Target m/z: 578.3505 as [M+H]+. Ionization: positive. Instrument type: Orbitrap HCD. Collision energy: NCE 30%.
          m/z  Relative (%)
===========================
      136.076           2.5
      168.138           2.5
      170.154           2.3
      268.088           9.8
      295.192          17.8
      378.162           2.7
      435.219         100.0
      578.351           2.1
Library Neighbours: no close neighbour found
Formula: C33H44FN5O3
Rdbe: 14
Name: Belizatinib
Smiles: CC(C)NC(=O)C1CCC(n2c(NC(=O)c3ccc(F)cc3)nc3ccc(CN4CCC(C(C)(C)O)CC4)cc32)CC1
